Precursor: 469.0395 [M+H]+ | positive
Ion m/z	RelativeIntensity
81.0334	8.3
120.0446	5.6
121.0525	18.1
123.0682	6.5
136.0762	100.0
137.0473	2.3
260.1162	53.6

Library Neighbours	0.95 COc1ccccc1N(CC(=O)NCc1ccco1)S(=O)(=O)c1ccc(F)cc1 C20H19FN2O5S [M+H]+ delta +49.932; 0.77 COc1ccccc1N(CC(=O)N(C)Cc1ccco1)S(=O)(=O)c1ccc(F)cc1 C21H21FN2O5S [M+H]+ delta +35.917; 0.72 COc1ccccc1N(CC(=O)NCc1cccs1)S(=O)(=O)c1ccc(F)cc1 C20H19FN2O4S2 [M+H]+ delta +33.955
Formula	C20H18Cl2N2O5S
Smiles	o1cccc1CNC(=O)CN(c1ccccc1OC)S(=O)(=O)c1cc(Cl)ccc1Cl
Name	N-[(furan-2-yl)methyl]-2-[N-(2-methoxyphenyl)-2,5-dichlorobenzenesulfonamido]acetamide
Instrument	Bruker timsTOF Pro 2
Collision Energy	stepped 20/40/60 eV
Ccs	199.9
